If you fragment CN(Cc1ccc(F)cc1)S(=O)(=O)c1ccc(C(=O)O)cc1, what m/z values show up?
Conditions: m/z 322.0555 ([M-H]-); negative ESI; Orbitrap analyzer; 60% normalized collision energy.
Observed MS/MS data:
Peak m/z|RA|assignment
63.962|0.46|O2S-
64.970|1.00|HO2S-
91.018|0.02|C6H3O-
106.066|0.07|C7H8N-
139.993|0.39|C6H4O2S-
170.028|0.14|C7H8NO2S-
202.034|0.06|C8H9FNO2S-
